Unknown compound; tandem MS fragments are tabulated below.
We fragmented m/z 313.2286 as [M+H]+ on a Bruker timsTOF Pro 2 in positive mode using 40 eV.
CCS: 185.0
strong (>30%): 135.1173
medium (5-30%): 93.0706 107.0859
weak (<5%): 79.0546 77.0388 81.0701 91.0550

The [M+H]+ assignment implies a neutral mass of 313.2286 - 1.0073 = 312.2213 Da.
At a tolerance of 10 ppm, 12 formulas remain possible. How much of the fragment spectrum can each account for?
C17H29FN2O2 +0.1 ppm, 100%
C18H33O2P -1.6 ppm, 100%
C20H28N2O +3.7 ppm, 100%
C13H25FN8 +8.7 ppm, 100%
Fragments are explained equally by C20H28N2O and C18H33O2P; identified formula C20H28N2O (+3.7 ppm, RDBE 8).
So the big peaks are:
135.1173 C10H15+, loss of C10H14N2O
107.0859 C8H11+, loss of C12H18N2O
93.0706 C7H9+, loss of C13H20N2O
79.0546 C6H7+, loss of C14H22N2O
Pieces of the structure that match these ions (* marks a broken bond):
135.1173 *C12CC3CC(CC(C3)C1)C2
107.0859 *Cc1ccc(C)cc1
93.0706 *c1ccc(C)cc1
79.0546 *c1ccc(*)cc1
We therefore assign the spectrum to Cc1ccc(CNC(=O)CNC23CC4CC(CC(C4)C2)C3)cc1, a compound of formula C20H28N2O.
Record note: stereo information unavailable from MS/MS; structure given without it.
